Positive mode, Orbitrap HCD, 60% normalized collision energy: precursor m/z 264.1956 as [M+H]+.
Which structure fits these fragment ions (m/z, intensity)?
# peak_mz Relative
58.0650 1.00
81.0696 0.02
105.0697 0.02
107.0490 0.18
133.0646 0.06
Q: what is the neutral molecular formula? C16H25NO2. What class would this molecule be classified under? Alcohols and polyols. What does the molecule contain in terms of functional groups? phenol; alcohol; tertiary amine; benzene ring. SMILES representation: CN(C)CC(c1ccc(O)cc1)C1(O)CCCCC1. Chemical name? Desvenlafaxine.
